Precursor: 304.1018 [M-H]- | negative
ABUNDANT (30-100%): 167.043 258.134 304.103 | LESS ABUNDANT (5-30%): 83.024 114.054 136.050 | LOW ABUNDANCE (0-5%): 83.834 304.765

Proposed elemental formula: C14H13F2N5O. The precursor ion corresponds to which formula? C14H12F2N5O-. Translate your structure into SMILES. N#CC1CNCC1NC(=O)c1c(C(F)F)nc2ccccn12. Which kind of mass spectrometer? Bruker timsTOF Pro 2. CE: 20 eV. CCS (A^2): 173.9.
